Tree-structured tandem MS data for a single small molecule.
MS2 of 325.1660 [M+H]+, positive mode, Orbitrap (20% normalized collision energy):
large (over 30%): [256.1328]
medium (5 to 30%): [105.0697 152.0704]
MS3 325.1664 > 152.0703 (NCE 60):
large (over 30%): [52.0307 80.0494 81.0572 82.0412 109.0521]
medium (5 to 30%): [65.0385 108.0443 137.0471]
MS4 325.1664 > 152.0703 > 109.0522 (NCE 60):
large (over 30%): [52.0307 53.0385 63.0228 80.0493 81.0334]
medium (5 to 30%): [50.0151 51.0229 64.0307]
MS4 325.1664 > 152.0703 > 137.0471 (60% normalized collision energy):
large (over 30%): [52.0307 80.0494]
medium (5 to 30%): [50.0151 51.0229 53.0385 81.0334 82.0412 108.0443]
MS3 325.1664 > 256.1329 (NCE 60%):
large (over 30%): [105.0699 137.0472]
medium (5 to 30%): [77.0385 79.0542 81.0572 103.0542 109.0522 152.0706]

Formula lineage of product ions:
C18H21N4O2+ -(C10H11N3)-> C8H10NO2+ -(C2H3O)-> C6H7NO+
C18H21N4O2+ -(C10H11N3)-> C8H10NO2+ -(CH3)-> C7H7NO2+
C18H21N4O2+ -(C2H3N3)-> C16H18NO2+
Q: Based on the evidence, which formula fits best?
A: C18H20N4O2
Q: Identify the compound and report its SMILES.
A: COc1cc(CNn2cnnc2)ccc1OCCc1ccccc1
